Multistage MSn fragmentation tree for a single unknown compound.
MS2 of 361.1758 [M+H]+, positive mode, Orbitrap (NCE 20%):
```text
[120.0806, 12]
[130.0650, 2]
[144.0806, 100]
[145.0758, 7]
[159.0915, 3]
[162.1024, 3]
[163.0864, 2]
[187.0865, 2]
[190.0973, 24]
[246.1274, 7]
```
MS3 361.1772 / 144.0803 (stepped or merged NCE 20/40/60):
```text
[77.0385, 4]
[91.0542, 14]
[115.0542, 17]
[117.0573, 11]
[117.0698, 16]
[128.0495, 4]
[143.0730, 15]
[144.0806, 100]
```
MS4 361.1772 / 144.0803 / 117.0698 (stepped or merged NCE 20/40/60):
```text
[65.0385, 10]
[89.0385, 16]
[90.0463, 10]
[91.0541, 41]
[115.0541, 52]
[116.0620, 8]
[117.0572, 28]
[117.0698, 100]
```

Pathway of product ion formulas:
C20H21N6O+, minus C10H11N5O gives C10H10N+, minus CHN gives C9H9+
{"formula": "C20H20N6O", "smiles": "O=C(NCCc1c[nH]c2ccccc12)C(Cn1cnnn1)c1ccccc1"}
